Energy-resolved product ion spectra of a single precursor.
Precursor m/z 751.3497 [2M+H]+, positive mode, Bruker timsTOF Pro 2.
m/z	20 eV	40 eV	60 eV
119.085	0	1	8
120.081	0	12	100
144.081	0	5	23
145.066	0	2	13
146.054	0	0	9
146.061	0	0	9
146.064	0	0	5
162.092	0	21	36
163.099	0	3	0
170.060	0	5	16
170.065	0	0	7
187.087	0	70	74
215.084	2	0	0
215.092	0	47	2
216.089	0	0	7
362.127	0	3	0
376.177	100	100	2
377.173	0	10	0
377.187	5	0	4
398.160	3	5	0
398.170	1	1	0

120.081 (C8H10N+) becomes the base peak at high energy, while 376.177 (C21H22N5O2+) holds that role at low energy.
fragments	376.177 C21H22N5O2+, 215.092 C11H11N4O+, 162.092 C10H12NO+, 145.066 C10H9O+, 144.081 C10H10N+, 120.081 C8H10N+
formula	C21H21N5O2
smiles	CC(NC(=O)c1ccc2c(c1)CCC2)c1ccc(-n2cc(C(N)=O)nn2)cc1
